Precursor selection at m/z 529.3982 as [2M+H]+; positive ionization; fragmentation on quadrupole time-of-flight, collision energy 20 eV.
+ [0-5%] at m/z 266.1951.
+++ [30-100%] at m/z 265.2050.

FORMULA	C14H24N4O
PRECURSOR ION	C28H49N8O2+
